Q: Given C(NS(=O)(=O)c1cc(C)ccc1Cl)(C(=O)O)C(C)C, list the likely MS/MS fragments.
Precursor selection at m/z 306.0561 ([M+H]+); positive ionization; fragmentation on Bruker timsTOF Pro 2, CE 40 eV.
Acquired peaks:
       m/z intensidad
    89.039        3.9
    89.042        5.6
    98.998        3.3
   109.014        5.2
   125.016      100.0
   153.023       13.0
   172.981        5.1
   190.992        6.9
